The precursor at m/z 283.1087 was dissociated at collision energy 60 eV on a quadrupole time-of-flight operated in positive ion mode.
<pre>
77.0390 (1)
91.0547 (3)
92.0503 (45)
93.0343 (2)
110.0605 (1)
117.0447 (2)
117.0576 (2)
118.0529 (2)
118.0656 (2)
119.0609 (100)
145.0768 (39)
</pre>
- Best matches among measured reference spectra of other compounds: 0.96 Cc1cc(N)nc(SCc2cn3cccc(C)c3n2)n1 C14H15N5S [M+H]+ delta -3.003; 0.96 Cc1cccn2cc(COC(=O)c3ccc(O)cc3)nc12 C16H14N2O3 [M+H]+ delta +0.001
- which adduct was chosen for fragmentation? [M+H]+
- Which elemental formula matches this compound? C16H14N2O3
- Precursor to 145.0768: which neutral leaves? C7H6O3
- Translate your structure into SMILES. c1(COC(=O)c2cccc(O)c2)cn2cccc(C)c2n1
